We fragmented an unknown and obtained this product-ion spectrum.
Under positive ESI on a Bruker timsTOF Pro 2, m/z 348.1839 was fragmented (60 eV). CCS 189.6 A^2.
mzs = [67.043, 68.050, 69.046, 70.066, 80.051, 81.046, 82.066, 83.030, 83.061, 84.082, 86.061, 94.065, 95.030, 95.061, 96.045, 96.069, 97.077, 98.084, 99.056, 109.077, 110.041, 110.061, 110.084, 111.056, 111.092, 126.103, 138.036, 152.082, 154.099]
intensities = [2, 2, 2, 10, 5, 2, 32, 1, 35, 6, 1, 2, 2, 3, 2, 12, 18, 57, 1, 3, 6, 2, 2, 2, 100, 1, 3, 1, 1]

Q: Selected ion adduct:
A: [M+H]+
Q: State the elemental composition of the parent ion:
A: C17H23FN5O2+
Q: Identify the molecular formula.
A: C17H22FN5O2
Q: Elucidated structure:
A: Cc1noc(CN2CCN(CCC(=O)Nc3cccc(F)c3)CC2)n1
Q: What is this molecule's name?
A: N-(3-fluorophenyl)-3-{4-[(3-methyl-1,2,4-oxadiazol-5-yl)methyl]piperazin-1-yl}propanamide
